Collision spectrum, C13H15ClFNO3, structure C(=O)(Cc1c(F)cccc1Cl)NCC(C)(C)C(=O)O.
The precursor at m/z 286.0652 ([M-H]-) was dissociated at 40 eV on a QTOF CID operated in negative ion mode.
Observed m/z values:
peak_list = [(87.044, 9, "C4H7O2-"), (116.071, 100, "C5H10NO2-"), (130.029, 2, "C8H4NO-"), (143.007, 19, "C7H5ClF-"), (166.007, 31, "C8H5ClNO-"), (168.986, 6, "C8H3ClFO-")]
